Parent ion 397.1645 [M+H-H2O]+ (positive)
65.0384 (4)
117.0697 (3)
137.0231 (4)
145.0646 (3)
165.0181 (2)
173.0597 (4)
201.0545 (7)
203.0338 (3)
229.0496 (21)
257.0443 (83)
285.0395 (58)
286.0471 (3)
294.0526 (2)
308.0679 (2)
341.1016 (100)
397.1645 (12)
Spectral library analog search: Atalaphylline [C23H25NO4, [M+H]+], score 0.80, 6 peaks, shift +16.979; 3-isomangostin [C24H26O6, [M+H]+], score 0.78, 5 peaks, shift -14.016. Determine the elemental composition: C23H26O7. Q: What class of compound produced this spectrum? Benzopyrans. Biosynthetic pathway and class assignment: Shikimates and Phenylpropanoids / Xanthones. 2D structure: CC(C)=CCc1c(O)cc2oc3cc(O)c(O)c(CCC(C)(C)O)c3c(=O)c2c1O. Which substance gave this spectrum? Garcinone C. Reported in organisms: Garcinia mangostana, Garcinia xipshuanbannaensis. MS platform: Orbitrap ID-X, MSn scans merged into one pseudo-MS2. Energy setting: NCE 20/30/40/60 merged.
